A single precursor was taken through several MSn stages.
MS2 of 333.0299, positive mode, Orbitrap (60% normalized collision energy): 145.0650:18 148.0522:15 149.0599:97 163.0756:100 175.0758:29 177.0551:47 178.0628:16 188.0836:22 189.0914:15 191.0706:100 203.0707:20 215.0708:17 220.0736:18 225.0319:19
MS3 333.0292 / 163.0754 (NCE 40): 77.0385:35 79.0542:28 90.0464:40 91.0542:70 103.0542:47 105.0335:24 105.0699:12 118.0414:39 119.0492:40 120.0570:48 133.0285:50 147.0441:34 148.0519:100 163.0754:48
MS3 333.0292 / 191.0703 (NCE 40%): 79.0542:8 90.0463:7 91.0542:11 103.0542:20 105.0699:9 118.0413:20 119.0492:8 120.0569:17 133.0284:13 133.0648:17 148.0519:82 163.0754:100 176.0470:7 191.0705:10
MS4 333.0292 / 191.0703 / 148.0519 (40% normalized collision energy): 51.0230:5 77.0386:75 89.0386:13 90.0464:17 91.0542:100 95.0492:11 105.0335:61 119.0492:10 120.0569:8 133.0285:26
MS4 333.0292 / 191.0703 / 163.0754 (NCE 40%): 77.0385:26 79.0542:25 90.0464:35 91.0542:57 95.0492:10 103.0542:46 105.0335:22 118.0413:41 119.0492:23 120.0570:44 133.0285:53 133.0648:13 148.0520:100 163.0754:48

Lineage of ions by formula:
C14H15Cl2O5+, minus C4H4Cl2O3 gives C10H11O2+
C14H15Cl2O5+, minus C3H4Cl2O2 gives C11H11O3+, minus C2H3O gives C9H8O2+
C14H15Cl2O5+, minus C3H4Cl2O2 gives C11H11O3+, minus CO gives C10H11O2+
ADDUCT	[M+H]+
FORMULA	C14H14Cl2O5
SMILES	COc1cc(OC)c2c(=O)oc(CC(O)C(Cl)Cl)cc2c1
NAME	3-(3,3-dichloro-2-hydroxypropyl)-6,8-dimethoxyisochromen-1-one
